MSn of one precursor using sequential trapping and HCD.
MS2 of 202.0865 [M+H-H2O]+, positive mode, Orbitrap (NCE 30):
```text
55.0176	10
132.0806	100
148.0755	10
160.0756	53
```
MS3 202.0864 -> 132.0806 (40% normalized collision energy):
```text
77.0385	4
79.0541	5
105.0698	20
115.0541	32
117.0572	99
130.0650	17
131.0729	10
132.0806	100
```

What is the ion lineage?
C12H12NO2+ -(C3H2O2)-> C9H10N+
Assigned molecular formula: C12H13NO3
Canonical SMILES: O=C(O)CCN1C(=O)CCc2ccccc21
Compound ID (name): 3-(2-oxo-1,2,3,4-tetrahydroquinolin-1-yl)propanoic acid
